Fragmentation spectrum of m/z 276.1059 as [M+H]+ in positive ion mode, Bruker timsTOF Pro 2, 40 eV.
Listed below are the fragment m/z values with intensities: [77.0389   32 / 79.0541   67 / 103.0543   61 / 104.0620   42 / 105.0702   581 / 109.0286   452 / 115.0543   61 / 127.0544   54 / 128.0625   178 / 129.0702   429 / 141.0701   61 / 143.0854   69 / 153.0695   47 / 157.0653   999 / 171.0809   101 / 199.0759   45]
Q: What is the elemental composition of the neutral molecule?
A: C15H17NO2S
Q: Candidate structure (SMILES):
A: CSCc1cccc(CNC(=O)c2ccoc2C)c1
